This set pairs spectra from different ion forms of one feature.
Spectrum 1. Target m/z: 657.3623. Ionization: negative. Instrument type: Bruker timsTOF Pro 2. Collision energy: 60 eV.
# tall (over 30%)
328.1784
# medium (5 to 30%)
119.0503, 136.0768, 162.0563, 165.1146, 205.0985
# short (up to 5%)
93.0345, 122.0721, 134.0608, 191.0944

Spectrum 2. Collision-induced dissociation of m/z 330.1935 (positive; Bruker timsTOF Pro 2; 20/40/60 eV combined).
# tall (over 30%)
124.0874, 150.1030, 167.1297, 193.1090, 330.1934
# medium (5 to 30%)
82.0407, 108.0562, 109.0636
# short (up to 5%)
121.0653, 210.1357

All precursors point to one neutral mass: 329.1848 from 657.3623 as [2M-H]-, 329.1862 from 330.1935 as [M+H]+.
FORMULA: C17H23N5O2
FRAGMENTS: from the [2M-H]- precursor, 328.1784 C17H22N5O2-, 205.0985 C11H13N2O2-, 162.0563 C9H8NO2-, 136.0768 C8H10NO-, 119.0503 C8H7O-
NAME: 1-[(1S)-1-(3-hydroxyphenyl)ethyl]-3-(1-{5H,6H,7H,8H-[1,2,4]triazolo[4,3-a]pyridin-3-yl}ethyl)urea
SMILES: CC(NC(=O)NC(C)c1nnc2n1CCCC2)c1cccc(O)c1
